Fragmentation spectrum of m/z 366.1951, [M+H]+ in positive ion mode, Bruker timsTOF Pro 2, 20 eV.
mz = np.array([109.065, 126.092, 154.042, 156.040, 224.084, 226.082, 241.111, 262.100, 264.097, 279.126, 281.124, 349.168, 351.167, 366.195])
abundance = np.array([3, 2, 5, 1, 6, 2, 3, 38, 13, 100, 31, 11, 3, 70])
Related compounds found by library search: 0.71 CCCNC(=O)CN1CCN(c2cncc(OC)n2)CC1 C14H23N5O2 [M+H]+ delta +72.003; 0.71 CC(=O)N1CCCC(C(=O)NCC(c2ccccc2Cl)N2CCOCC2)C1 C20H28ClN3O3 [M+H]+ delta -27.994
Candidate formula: C19H28ClN3O2
Peak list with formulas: 349.168 C19H26ClN2O2+, 279.126 C15H20ClN2O+, 262.100 C15H17ClNO+, 224.084 C12H15ClNO+, 154.042 C8H9ClN+
Q: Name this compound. 3-amino-N-[2-(2-chlorophenyl)-2-(morpholin-4-yl)ethyl]cyclohexane-1-carboxamide
2D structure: NC1CCCC(C(=O)NCC(c2ccccc2Cl)N2CCOCC2)C1
